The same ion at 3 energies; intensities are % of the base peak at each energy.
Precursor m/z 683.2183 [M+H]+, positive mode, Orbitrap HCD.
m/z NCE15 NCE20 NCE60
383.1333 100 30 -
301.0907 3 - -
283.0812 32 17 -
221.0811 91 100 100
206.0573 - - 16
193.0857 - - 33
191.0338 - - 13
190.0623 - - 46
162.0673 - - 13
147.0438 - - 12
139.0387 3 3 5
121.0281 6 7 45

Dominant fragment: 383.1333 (C18H23O9+) at low energy, 221.0811 (C12H13O4+) at high energy.
Suggest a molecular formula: C31H38O17
Structure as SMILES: O(C)c1cc(C=CC(=O)OC2C(O)C(CO)OC2(CO)OC2OC(COC(=O)c3ccc(O)cc3)C(O)C(O)C2O)cc(OC)c1OC
Identify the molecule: Tenuifoliside A
